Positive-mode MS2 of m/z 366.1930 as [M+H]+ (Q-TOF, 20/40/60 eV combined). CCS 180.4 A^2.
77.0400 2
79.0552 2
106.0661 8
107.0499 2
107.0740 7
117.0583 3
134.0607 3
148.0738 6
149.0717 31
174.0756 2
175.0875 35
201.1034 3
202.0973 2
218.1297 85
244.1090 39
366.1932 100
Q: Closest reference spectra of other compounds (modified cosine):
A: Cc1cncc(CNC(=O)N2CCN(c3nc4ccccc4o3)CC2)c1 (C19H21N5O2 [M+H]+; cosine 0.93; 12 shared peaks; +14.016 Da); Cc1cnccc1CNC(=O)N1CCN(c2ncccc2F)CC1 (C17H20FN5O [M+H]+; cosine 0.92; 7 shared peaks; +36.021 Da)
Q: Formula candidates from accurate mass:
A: C20H23N5O2 (+1.5 ppm), C15H23F4N5O (+5.1 ppm), C17H33ClNO3P (-8.0 ppm), C18H33Cl2NO2 (-8.5 ppm); 42 CHNOPSFCl formulas within 10 ppm
Q: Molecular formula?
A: C20H23N5O2
Q: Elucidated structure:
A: Cc1cncc(CNC(=O)N2CCN(c3nc4cc(C)ccc4o3)CC2)c1
